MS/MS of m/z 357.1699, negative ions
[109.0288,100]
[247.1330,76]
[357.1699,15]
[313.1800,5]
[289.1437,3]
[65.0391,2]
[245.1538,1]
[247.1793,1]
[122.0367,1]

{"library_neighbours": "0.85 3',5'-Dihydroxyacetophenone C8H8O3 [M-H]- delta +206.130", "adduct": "[M-H]-", "neutral_mass": "358.1780", "formula": "C21H26O5", "fragments": "313.1800 C20H25O3-, 247.1330 C15H19O3-, 109.0288 C6H5O2-", "class": "Organic oxygen compounds / Organooxygen compounds", "np_class": "Polyketides / Aromatic polyketides / Catechols with side chains", "smiles": "O=C(CCCCCCCCc1ccc(O)c(O)c1)c1c(O)cccc1O", "name": "Malabaricone C", "reported_from": "Myristica fragrans, Myristica malabarica, Myristica dactyloides and 3 more", "instrument": "Orbitrap ID-X", "collision_energy": "NCE 45"}
